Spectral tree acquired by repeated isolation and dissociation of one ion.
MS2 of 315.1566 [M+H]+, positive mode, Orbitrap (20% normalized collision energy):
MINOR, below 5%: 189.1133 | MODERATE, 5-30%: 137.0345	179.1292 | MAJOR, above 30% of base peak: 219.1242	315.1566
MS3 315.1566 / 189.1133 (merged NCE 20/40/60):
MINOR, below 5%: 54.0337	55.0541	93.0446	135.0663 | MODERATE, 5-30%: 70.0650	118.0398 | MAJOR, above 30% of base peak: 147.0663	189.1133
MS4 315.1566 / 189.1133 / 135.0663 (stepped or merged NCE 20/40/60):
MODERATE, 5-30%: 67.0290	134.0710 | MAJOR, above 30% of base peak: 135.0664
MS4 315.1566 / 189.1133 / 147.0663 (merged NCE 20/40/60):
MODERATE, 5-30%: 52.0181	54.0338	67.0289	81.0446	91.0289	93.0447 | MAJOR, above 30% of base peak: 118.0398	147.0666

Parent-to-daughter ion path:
C15H19N6O2+, minus C5H6N2O2 gives C10H13N4+, minus C4H6 gives C6H7N4+
C15H19N6O2+, minus C5H6N2O2 gives C10H13N4+, minus C3H6 gives C7H7N4+
Molecular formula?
C15H18N6O2
Proposed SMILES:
O=C(COc1ncccn1)NCc1nccc(N2CCCC2)n1
